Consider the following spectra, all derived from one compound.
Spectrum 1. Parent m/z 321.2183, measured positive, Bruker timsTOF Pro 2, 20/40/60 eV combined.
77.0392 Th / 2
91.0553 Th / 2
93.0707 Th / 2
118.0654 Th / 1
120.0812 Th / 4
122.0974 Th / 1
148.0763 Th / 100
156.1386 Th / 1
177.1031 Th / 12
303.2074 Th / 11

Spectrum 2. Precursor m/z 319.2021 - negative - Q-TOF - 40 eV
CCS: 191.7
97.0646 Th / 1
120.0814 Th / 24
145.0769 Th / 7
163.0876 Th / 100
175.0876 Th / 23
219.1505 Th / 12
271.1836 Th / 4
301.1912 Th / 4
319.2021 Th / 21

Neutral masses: 320.2110 from 321.2183 as [M+H]+, 320.2094 from 319.2021 as [M-H]-.
formula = C18H28N2O3
fragments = from the [M+H]+ precursor, 303.2074 C18H27N2O2+; 177.1031 C10H13N2O+; 148.0763 C9H10NO+; 120.0812 C8H10N+
smiles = OC1(C(C)(C)CNC(=O)c2cc3c([nH]2)CCCC3)CCOCC1
